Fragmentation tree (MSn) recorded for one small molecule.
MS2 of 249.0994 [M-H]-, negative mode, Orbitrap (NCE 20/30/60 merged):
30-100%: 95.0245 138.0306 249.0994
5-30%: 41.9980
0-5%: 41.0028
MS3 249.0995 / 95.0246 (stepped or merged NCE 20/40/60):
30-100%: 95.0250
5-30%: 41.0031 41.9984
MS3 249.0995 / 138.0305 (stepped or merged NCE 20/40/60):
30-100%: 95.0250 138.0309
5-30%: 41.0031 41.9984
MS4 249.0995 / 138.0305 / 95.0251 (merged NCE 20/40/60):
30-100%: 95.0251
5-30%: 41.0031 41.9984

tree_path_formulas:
C11H13N4O3-, minus C7H10N2O2 gives C4H3N2O-
C11H13N4O3-, minus C6H9NO gives C5H4N3O2-, minus CHNO gives C4H3N2O-
- MolecularFormula: C11H14N4O3
- In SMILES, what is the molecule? CN1CCC(CNC(=O)c2cc(=O)[nH]cn2)C1=O
